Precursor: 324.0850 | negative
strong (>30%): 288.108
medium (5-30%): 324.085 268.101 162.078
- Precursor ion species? [M+Cl]-
- Neutral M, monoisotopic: 289.1150
- From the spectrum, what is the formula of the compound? C11H14F3N5O
- Write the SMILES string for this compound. Cc1nc(NC(CO)CC(F)(F)F)c2cnn(C)c2n1
- Which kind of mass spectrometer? Orbitrap ID-X
- Energy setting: NCE 15%
